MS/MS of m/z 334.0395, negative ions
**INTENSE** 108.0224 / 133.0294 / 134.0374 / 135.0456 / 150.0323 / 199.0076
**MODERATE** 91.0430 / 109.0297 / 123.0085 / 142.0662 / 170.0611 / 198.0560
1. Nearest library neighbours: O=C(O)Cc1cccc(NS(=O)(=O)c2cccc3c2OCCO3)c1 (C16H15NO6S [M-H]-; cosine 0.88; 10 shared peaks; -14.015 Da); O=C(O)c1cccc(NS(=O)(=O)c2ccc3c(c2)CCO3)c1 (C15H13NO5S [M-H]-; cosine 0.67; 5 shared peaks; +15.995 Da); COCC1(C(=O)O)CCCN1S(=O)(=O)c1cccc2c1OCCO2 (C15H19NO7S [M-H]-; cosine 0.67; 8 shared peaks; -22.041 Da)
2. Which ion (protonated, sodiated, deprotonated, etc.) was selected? [M-H]-
3. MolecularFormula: C15H13NO6S
4. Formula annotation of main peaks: 135.0456 C8H7O2-, 134.0374 C8H6O2-, 108.0224 C6H4O2-
5. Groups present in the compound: carboxylic acid; aniline nitrogen; sulfonamide; benzene ring
6. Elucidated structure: O=C(O)c1cccc(NS(=O)(=O)c2cccc3c2OCCO3)c1
7. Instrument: Bruker timsTOF Pro 2
8. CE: 40 eV
9. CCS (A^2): 169.8
